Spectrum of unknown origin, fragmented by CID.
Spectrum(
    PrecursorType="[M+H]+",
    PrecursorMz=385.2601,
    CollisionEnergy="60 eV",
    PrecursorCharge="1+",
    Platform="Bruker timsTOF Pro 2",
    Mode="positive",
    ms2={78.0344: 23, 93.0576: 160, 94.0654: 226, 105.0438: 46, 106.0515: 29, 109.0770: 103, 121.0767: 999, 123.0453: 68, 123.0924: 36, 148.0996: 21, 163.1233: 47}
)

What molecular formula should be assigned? C22H32N4O2
Top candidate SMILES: Cc1cc(C(=O)NC2CCN(Cc3ccc(N(C)C(C)C)nc3)CC2)c(C)o1
